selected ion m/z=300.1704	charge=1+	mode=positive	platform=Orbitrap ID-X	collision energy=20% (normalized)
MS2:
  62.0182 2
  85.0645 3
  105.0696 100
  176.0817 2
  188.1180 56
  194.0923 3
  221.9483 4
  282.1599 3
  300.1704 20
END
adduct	[M+H]+
neutral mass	299.1634
precursor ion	C17H22N3O2+
fragments	194.0923 C9H12N3O2+; 188.1180 C11H14N3+; 105.0696 C8H9+; 85.0645 C5H9O+
formula	C17H21N3O2
rdbe	9
groups	amide, benzene ring, pyrazole
smiles	Cc1cccc(Cn2nccc2NC(=O)C2CCOCC2)c1
